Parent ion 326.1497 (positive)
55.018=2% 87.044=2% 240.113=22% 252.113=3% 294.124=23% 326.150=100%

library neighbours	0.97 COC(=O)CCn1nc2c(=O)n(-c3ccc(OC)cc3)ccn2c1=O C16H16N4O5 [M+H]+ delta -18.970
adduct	[M+H]+
candidate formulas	C18H19N3O3 (-0.7 ppm), C10H23N5O5S (+1.3 ppm), C14H23F3NO2P (+1.8 ppm), C12H20N7O2P (+2.5 ppm), C11H16FN9O2 (+4.1 ppm); 19 CHNOPSFCl formulas within 5 ppm
formula	C18H19N3O3
smiles	COC(=O)CCn1ccn2nc(-c3ccc(C)c(C)c3)cc2c1=O
instrument	Orbitrap ID-X
collision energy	20% (normalized)
